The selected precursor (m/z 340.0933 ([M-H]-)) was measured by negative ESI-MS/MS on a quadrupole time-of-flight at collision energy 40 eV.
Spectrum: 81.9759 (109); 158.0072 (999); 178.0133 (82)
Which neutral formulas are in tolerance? C14H19ClF3NO3 (+0.1 ppm), C18H16FN3OS (+2.2 ppm), C13H11N9O3 (+6.1 ppm); 76 CHNOPSFCl formulas within 10 ppm
Give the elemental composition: C18H16FN3OS
What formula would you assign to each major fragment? 178.0133 C9H5FNS-, 158.0072 C9H4NS-, 81.9759 C3NS-
Molecular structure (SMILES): Cc1ccc(C(=O)NCc2nc(-c3ccccc3F)cs2)c(C)n1
